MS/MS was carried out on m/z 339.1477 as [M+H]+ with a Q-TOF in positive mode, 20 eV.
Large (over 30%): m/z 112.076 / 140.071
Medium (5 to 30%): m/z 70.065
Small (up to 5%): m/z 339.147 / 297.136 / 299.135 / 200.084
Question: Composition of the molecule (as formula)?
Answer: C17H23ClN2O3
Question: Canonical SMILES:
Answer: CCOc1ccc(Cl)cc1CCNC(=O)C1CCCN1C(C)=O
Question: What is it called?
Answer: 1-acetyl-N-[2-(5-chloro-2-ethoxyphenyl)ethyl]pyrrolidine-2-carboxamide
